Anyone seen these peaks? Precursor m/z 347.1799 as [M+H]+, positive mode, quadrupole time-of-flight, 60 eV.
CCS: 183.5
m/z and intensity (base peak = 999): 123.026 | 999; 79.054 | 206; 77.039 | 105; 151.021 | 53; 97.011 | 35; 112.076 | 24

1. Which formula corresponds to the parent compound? C19H26N2O2S
2. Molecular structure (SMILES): O=C(c1sccc1C1CC1)N1CCC(C(=O)N2CCCCC2)CC1
